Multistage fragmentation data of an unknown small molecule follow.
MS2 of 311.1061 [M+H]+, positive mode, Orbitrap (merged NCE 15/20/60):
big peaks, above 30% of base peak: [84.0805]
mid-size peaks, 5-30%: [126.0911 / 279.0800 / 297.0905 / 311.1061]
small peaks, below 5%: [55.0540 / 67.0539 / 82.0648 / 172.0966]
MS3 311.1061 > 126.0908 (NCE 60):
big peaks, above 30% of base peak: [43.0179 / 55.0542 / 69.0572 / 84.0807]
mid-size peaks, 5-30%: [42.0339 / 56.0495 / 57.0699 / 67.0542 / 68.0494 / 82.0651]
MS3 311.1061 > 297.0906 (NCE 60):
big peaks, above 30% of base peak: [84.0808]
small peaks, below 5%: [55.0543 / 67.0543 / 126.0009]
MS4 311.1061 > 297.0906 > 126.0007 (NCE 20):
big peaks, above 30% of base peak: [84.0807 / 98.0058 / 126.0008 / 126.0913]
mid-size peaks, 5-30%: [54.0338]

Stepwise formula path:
C14H19N2O4S+ -(C7H7NO3S)-> C7H12NO+
C14H19N2O4S+ -(CH2)-> C13H17N2O4S+ -(C8H13NO3)-> C5H4NOS+
FORMULA	C14H18N2O4S
SMILES	COC(=O)c1csc(NC(=O)C2(C)CCN(C(C)=O)C2)c1
